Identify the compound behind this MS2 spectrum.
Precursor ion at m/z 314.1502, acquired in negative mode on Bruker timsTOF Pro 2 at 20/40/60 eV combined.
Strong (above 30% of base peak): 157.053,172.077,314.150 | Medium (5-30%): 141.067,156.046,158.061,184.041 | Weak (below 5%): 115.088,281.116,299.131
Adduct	[M-H]-
Formula	C17H21N3O3
Smiles	CCNC(=O)C(C)NC(=O)c1c[nH]cc1-c1ccccc1OC
Name	N-ethyl-2-{[4-(2-methoxyphenyl)-1H-pyrrol-3-yl]formamido}propanamide
